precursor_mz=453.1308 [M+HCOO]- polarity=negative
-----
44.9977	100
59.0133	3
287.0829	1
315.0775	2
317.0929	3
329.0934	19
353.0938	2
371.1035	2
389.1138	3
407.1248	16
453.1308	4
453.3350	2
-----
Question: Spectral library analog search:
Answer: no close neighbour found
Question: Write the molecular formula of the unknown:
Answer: C21H25ClO6
Question: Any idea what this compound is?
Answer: Dapagliflozin
Question: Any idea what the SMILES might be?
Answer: CCOc1ccc(Cc2cc(C3OC(CO)C(O)C(O)C3O)ccc2Cl)cc1
Question: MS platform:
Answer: Orbitrap ID-X
Question: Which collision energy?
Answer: NCE 20
